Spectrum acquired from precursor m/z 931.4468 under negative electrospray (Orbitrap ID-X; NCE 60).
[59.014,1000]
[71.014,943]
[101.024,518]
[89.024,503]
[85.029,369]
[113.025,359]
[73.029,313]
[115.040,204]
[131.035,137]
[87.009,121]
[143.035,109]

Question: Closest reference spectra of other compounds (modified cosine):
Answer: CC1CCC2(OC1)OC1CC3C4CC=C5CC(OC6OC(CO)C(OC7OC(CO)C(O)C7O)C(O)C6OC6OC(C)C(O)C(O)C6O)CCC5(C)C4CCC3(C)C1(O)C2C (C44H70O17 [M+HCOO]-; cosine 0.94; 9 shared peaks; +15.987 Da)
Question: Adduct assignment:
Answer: [M+Cl]-
Question: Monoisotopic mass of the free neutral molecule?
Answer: 896.4770
Question: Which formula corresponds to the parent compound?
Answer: C46H72O17
Question: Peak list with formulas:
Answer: 101.024 C4H5O3-; 71.014 C3H3O2-; 59.014 C2H3O2-
Question: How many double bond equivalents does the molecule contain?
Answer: 11
Question: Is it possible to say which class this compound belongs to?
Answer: Lipids and lipid-like molecules > Steroids and steroid derivatives
Question: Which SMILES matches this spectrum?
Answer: CC(=O)OC1CC2=CCC3C4CC5OC6(CCC(C)CO6)C(C)C5C4(C)CCC3C2(C)C(OC2OC(C)C(O)C(OC3OCC(O)C(O)C3O)C2OC2OC(C)C(O)C(O)C2O)C1
Question: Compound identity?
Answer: ophiopojaponin C
